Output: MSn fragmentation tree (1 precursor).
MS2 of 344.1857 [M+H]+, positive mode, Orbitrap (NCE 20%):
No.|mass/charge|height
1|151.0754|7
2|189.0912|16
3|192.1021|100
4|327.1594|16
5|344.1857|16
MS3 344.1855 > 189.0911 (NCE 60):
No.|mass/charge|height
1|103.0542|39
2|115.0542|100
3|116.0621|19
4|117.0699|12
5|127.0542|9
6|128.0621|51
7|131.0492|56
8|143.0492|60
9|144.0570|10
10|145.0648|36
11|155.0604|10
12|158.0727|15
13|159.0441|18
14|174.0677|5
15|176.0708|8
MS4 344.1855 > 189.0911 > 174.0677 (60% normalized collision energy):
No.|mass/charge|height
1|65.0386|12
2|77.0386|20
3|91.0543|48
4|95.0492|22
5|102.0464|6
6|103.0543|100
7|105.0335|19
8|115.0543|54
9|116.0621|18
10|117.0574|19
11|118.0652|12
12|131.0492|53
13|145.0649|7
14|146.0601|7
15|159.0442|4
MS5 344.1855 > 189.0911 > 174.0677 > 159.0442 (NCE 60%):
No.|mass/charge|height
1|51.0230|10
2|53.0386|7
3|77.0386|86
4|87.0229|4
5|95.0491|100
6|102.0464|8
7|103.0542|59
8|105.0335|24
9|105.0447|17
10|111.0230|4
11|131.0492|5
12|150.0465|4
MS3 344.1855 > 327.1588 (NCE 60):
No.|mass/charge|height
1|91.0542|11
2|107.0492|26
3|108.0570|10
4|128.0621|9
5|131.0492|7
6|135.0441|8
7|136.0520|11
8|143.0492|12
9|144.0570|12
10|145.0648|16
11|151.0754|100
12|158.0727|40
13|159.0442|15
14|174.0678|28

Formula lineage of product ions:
C20H26NO4+ -(C8H13NO2)-> C12H13O2+ -(CH3)-> C11H10O2+ -(CH3)-> C10H7O2+
C20H26NO4+ -(H3N)-> C20H23O4+
Top-ranked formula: C20H25NO4
Likely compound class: Organoheterocyclic compounds > Isoquinolines and derivatives > Benzylisoquinolines
Write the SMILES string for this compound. c1(OC)cc(CC2NCCc3cc(OC)c(OC)cc32)ccc1OC
Which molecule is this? Tetrahydropapaverine
